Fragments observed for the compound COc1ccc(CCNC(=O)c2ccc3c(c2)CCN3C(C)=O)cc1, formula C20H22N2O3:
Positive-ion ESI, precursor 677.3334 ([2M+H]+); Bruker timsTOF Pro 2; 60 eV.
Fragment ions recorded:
# Large
188.072 [C11H10NO2+]
# Medium
135.081 [C9H11O+]; 146.061 [C9H8NO+]
Ion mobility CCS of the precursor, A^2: 252.8
